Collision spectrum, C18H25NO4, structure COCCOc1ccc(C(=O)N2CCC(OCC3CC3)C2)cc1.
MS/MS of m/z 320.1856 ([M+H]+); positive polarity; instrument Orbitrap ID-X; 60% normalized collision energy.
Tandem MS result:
55.0540 26 C4H7+
59.0489 38 C3H7O+
111.0438 3 C6H7O2+
121.0282 100 C7H5O2+
179.0704 7 C10H11O3+
